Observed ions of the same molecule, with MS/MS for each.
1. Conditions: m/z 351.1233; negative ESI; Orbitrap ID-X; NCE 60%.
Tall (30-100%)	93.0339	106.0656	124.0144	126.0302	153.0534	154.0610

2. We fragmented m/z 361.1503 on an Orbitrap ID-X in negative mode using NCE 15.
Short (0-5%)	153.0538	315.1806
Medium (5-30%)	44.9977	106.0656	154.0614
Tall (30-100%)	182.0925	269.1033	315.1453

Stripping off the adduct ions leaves 316.1539 from 351.1233 as [M+Cl]-; 316.1521 from 361.1503 as [M+HCOO]-.
Formula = C16H20N4O3
Fragments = from the [M+HCOO]- precursor, 315.1453 C16H19N4O3-; 269.1033 C14H13N4O2-; 182.0925 C8H12N3O2-; 154.0614 C6H8N3O2-; 106.0656 C7H8N-
Smiles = n1c(OCC)ncc(NC(=O)Nc2ccccc2C)c1OCC
